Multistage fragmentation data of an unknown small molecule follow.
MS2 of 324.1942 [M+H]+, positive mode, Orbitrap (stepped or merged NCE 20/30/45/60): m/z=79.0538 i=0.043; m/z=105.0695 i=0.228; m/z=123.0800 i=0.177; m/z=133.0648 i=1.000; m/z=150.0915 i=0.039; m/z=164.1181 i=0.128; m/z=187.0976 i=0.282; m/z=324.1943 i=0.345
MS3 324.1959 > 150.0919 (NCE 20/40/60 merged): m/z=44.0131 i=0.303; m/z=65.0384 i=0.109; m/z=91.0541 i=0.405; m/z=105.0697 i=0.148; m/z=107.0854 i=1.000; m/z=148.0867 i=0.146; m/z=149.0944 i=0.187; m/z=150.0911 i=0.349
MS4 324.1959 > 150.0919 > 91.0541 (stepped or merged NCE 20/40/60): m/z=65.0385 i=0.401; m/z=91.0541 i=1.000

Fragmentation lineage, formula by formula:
C21H26NO2+ -(C12H14O)-> C9H12NO+ -(C2H5NO)-> C7H7+
{"formula": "C21H25NO2", "smiles": "Cc1cc(C)cc(C(=O)NCC2(c3ccccc3)CCOCC2)c1"}
